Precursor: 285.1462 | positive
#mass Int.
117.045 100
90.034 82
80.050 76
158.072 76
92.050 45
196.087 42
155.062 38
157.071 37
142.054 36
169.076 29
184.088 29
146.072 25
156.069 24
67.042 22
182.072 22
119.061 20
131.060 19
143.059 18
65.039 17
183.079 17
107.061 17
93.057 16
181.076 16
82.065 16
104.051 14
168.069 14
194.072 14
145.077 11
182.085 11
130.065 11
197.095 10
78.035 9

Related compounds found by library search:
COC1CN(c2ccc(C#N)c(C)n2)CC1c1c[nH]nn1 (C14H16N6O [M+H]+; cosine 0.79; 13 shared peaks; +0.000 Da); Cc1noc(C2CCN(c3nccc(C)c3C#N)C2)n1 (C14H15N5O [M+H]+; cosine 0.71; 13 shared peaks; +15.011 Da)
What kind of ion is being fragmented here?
[M+H]+
Elemental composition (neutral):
C14H16N6O
Which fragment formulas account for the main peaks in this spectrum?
158.072 C9H8N3+; 117.045 C7H5N2+; 92.050 C6H6N+; 90.034 C6H4N+; 80.050 C5H6N+
Determine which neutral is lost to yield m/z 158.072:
C5H9N3O
Common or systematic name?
2-[(3S,4S)-3-methoxy-4-(1H-1,2,3-triazol-4-yl)pyrrolidin-1-yl]-4-methylpyridine-3-carbonitrile
SMILES:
COC1CN(c2nccc(C)c2C#N)CC1c1c[nH]nn1
Instrument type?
Bruker timsTOF Pro 2
Energy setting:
60 eV
Collision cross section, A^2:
165.8
